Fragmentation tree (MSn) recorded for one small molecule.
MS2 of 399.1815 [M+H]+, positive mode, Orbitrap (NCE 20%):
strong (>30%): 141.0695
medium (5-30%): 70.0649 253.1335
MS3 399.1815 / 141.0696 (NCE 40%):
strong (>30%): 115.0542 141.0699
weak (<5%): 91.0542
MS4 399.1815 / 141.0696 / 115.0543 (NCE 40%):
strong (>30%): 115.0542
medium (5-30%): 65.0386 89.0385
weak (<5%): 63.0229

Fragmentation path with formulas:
C24H23N4O2+, minus C13H14N4O2 gives C11H9+, minus C2H2 gives C9H7+
Q: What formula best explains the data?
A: C24H22N4O2
Q: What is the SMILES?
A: O=C(NCc1cccc2ccccc12)N1CCC(Oc2cnc3ccccc3n2)C1
